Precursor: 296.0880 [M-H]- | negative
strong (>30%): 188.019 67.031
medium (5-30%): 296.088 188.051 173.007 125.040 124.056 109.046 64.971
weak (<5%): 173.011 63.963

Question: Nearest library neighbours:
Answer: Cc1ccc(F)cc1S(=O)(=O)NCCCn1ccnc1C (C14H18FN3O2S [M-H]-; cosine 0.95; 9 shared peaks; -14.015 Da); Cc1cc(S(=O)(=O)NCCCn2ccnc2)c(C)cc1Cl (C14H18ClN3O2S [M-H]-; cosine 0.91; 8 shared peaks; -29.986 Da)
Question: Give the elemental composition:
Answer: C13H16FN3O2S
Question: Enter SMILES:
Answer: Cc1ccc(F)cc1S(=O)(=O)NCCCn1ccnc1
Question: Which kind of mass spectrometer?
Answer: Bruker timsTOF Pro 2
Question: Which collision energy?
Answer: 40 eV
Question: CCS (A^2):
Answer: 165.7
